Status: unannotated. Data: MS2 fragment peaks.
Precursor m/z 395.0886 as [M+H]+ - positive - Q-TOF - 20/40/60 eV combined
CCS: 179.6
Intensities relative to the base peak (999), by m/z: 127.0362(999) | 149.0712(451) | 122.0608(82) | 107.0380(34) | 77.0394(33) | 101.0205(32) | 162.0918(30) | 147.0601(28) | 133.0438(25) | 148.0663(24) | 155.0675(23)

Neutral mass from [M+H]+: 395.0886 - 1.0073 = 394.0813 Da.
formula_candidates=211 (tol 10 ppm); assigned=C18H16F2N2O4S; error=+3.7 ppm; rdbe=11
The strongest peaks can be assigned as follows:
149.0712 C8H9N2O+, loss of C10H8F2O3S
127.0362 C7H5F2+, loss of C11H12N2O4S
Record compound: 5-{1-[(3,4-difluorophenyl)methanesulfonyl]ethyl}-3-(4-methoxyphenyl)-1,2,4-oxadiazole [C18H16F2N2O4S] c1(CS(=O)(=O)C(C)c2nc(-c3ccc(OC)cc3)no2)ccc(F)c(F)c1
